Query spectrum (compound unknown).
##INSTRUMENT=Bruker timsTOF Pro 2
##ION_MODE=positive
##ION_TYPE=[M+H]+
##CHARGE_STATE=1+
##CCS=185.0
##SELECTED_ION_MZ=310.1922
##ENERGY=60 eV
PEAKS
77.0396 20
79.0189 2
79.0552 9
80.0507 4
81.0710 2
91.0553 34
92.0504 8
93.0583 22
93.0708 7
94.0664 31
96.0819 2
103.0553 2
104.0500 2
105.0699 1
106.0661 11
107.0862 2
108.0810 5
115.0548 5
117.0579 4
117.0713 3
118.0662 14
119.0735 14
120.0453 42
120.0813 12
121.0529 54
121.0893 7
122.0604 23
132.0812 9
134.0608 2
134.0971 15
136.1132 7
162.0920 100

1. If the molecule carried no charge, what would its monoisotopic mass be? 309.1841
2. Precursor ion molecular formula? C19H24N3O+
3. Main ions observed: 162.0920 C10H12NO+, 121.0529 C7H7NO+, 120.0453 C7H6NO+, 94.0664 C6H8N+, 91.0553 C7H7+
4. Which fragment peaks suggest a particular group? 91.0553 = benzyl/tropylium, 77.0396 = phenyl
5. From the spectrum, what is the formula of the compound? C19H23N3O
6. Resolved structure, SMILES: Cc1cc(C(=O)Nc2ccc3c(c2)CNCC3)c(C)n1C1CC1
